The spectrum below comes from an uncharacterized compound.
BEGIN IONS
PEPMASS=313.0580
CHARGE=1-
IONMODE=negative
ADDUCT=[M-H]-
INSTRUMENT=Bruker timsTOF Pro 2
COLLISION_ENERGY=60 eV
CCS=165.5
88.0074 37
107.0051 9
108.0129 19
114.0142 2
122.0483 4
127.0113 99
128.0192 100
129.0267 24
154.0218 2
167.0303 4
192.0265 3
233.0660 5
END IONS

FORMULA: C12H12F2N4O2S
SMILES: Cn1nc(C2CC2)cc1S(=O)(=O)Nc1cc(F)nc(F)c1
